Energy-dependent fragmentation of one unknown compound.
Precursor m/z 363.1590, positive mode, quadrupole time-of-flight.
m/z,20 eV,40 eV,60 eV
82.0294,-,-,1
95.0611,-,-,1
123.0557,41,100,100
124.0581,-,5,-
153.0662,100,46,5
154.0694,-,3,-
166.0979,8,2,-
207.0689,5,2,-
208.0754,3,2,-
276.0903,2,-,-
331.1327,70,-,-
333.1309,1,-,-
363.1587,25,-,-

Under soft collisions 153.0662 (C7H9N2O2+) leads; under hard collisions 123.0557 (C6H7N2O+) leads.
1. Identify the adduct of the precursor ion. [M+H]+
2. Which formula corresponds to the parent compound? C18H23ClN4O2
3. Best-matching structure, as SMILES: COCc1nn(C)cc1C(=O)N1CCCN(c2ccccc2Cl)CC1
4. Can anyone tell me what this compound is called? 1-(2-chlorophenyl)-4-[3-(methoxymethyl)-1-methyl-1H-pyrazole-4-carbonyl]-1,4-diazepane
